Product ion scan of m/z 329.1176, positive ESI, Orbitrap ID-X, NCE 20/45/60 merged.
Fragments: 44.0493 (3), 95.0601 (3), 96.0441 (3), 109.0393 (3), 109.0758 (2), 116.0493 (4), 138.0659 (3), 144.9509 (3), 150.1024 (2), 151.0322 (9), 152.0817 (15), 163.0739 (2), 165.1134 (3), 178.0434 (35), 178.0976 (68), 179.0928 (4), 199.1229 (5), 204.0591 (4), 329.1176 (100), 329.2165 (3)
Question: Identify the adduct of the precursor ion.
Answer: [M+H]+
Question: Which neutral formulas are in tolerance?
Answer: C15H16N6OS (-0.9 ppm), C15H22ClN2O2P (-1.3 ppm), C20H18F2S (+1.8 ppm), C10H16F4N6S (+3.0 ppm); 34 CHNOPSFCl formulas within 5 ppm
Question: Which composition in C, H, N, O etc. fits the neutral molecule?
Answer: C15H16N6OS
Question: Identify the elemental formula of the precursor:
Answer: C15H17N6OS+
Question: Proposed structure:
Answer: COc1ccnc(N2CCN(c3ncnc4ccsc34)CC2)n1
